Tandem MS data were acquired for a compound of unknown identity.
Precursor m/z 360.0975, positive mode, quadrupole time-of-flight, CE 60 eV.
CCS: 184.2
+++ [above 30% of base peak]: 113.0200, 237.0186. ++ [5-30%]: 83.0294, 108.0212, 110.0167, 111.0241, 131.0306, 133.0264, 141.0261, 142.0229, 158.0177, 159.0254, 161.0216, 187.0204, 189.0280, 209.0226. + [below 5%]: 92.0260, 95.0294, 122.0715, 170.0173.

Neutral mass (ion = [M+H]+): 360.0975 - 1.0073 = 359.0902 Da.
109 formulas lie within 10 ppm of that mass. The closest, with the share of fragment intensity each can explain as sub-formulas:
C10H11F2N9O4 0.0 ppm, 100%
C12H14F5N3O4 -0.6 ppm, 100%
C15H13F4N3O3 +2.6 ppm, 100%
C13H10FN9O3 +3.2 ppm, 100%
Although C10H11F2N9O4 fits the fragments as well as C15H13F4N3O3 does, the formula is C15H13F4N3O3 (+2.6 ppm, RDBE 9).
Reading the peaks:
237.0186 C9H5F4O3+, loss of C6H9N3
209.0226 C8H5F4O2+, loss of C7H9N3O
187.0204 C8H5F2O3+, loss of C7H9F2N3
159.0254 C7H5F2O2+, loss of C8H9F2N3O
131.0306 C6H5F2O+, loss of C9H9F2N3O2
113.0200 C6H3F2+, loss of C9H11F2N3O3
The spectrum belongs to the C15H13F4N3O3 compound O(c1cc(OC(F)F)cc(C(=O)N2CCCc3n[nH]cc32)c1)C(F)F.
